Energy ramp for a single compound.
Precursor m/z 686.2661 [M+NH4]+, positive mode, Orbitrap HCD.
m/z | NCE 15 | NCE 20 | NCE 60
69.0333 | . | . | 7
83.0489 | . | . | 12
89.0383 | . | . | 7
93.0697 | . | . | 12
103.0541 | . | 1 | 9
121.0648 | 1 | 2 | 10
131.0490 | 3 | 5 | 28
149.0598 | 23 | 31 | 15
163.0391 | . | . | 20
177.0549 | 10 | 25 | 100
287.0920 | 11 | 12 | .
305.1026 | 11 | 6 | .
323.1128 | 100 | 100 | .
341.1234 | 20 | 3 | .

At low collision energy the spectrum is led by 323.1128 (C16H19O7+); at high energy, 177.0549 (C10H9O3+) takes over.
- Exercise: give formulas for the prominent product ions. 341.1234 C16H21O8+, 323.1128 C16H19O7+, 305.1026 C16H17O6+, 287.0920 C16H15O5+, 177.0549 C10H9O3+, 163.0391 C9H7O3+, 149.0598 C9H9O2+, 131.0490 C9H7O+
- Which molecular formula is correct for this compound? C31H40O16
- What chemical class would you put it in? Terpene glycosides
- What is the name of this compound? Scropheanoside I
- Identify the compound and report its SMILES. COc1ccc(C=CC(=O)OC2C(C)OC(OC3C=C(CO)C4C(OC5OC(CO)C(O)C(O)C5O)OC=CC34)C(O)C2O)cc1O
